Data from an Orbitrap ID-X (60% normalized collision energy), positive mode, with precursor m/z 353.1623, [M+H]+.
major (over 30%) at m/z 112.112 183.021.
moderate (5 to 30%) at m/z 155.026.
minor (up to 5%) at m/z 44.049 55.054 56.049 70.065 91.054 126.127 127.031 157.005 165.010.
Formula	C18H25ClN2O3
Smiles	CNCCC1CCN(C(=O)Cc2cc(Cl)c3c(c2)OCCO3)CC1
